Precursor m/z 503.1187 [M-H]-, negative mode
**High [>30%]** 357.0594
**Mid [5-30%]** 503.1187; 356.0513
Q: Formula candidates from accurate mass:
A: C24H24O12 (-1.6 ppm), C18H34Cl2F3O4PS (+3.0 ppm), C23H28ClF3N2OS2 (-4.7 ppm), C14H27ClFN8O5PS (+4.9 ppm), C17H27ClF6N2O4S (-4.9 ppm); 263 CHNOPSFCl formulas within 5 ppm
Q: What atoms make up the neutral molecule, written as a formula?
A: C24H24O12
Q: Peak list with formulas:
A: 357.0594 C18H13O8-, 356.0513 C18H12O8-
Q: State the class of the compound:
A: Flavonoids / Flavonoid glycosides
Q: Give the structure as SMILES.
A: COc1cc(O)c2c(=O)c(OC3OC(C)C(O)C(O)C3O)c(-c3ccc(O)cc3)oc2c1OC(C)=O
Q: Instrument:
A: Orbitrap ID-X
Q: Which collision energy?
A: NCE 20%
